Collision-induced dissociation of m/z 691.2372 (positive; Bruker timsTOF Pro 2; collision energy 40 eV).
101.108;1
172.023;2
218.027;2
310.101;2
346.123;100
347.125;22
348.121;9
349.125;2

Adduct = [2M+H]+
Formula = C17H19N3O3S
Smiles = c12c3cccc1cccc2S(=O)(=O)N3CC(=O)N1CCC(NC)C1
